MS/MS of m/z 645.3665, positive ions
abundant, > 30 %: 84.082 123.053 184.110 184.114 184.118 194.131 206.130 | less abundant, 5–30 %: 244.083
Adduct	[2M+H]+
Neutral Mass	322.1794
Formula	C19H22N4O
Fragments	206.130 C11H16N3O+; 194.131 C10H16N3O+; 184.114 C13H14N+; 84.082 C5H10N+
Diagnostic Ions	84.082 = tetrahydropyridinium (piperidine type)
Smiles	CCc1cc(C(=O)N2CCCCC2c2cc3ccccc3[nH]2)[nH]n1
Instrument	Bruker timsTOF Pro 2
Collision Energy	60 eV
Ccs	236.6
